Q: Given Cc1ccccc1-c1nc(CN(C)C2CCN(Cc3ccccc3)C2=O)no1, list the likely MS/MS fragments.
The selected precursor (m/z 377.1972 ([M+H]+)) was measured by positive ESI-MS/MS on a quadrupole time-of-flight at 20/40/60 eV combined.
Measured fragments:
72.081 (5), 91.055 (16), 189.140 (13), 217.135 (100)
Collision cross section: 193.1
